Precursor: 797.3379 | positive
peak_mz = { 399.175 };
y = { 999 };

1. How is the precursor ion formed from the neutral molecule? [2M+H]+
2. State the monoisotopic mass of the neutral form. 398.1667
3. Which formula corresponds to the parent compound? C20H20F2N6O
4. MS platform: Bruker timsTOF Pro 2
5. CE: 20 eV
6. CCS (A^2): 279.4
